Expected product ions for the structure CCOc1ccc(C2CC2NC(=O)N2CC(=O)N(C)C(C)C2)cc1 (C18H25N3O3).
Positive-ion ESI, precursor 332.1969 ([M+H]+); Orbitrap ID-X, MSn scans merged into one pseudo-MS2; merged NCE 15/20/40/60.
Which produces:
42.034 (23, C2H4N+), 70.065 (40, C4H8N+), 79.054 (21, C6H7+), 95.049 (22, C6H7O+), 105.070 (59, C8H9+), 107.049 (78, C7H7O+), 127.086 (100, C6H11N2O+), 129.102 (30, C6H13N2O+), 133.065 (86, C9H9O+), 135.080 (50, C9H11O+), 161.096 (76, C11H13O+), 332.197 (28, C18H26N3O3+)
